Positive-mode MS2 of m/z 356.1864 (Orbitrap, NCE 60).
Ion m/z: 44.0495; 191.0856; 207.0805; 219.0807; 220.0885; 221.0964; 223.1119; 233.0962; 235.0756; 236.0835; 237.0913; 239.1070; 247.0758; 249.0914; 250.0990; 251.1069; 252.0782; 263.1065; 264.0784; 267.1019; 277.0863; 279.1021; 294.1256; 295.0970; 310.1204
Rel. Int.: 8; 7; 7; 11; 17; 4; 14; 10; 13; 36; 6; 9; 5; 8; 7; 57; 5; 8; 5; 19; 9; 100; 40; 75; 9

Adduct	[M+H]+
Neutral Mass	355.1784
Candidate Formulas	C12H27FN5O4P (+1.8 ppm), C21H25NO4 (+2.2 ppm), C19H27F2NOS (+2.8 ppm), C19H22FN5O (-4.8 ppm); 21 CHNOPSFCl formulas within 5 ppm
Formula	C21H25NO4
Rdbe	10
Smiles	COc1cc2c(cc1OC)-c1c(OC)c(OC)cc3c1C(C2)N(C)CC3
Name	Glaucine
